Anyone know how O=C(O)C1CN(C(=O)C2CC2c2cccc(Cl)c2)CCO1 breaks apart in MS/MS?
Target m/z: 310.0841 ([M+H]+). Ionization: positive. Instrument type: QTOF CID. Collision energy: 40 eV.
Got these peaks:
| m/z | rel. int. |
|---|---|
| 144.058 | 100 |
| 116.062 | 13 |
| 115.055 | 13 |
| 86.061 | 7 |
| 161.016 | 6 |
| 179.027 | 6 |
| 151.032 | 5 |
| 143.050 | 5 |
CCS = 169.9
